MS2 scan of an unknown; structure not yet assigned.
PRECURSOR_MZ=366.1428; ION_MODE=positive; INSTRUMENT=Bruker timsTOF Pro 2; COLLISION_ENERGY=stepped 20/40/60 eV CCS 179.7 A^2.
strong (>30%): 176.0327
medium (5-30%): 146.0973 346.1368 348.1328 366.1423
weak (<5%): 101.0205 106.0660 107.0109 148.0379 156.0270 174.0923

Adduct [M+H]+ -> M = 366.1428 - 1.0073 = 365.1355 Da
88 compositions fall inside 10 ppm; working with C18H18F3N3O2 (+1.1 ppm; RDBE 10).
Reading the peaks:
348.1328 C18H17F3N3O+, loss of water (H2O)
346.1368 C18H18F2N3O2+, loss of hydrogen fluoride (FH)
176.0327 C7H5F3NO+, loss of C11H14N2O
Annotation: Cn1cc(C(=O)NC2CCCN(c3ccccc3)C2=O)c(C(F)(F)F)c1, C18H18F3N3O2
